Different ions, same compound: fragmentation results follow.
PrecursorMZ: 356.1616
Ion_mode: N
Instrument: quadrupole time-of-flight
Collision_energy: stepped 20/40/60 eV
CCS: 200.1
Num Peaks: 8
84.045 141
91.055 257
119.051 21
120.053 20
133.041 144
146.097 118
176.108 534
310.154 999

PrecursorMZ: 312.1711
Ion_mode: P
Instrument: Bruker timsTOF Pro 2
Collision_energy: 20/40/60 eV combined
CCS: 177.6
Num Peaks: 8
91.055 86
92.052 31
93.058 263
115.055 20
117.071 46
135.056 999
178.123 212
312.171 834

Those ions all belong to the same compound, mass 311.1634 from 356.1616 as [M+HCOO]-, 311.1638 from 312.1711 as [M+H]+.
So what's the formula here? C18H21N3O2. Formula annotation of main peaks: from the [M+HCOO]- precursor, 310.154 C18H20N3O2-, 176.108 C11H14NO-, 133.041 C7H5N2O-, 91.055 C7H7-, 84.045 C4H6NO-. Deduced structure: O=C(NCc1cccnc1)N1CCOC(Cc2ccccc2)C1.
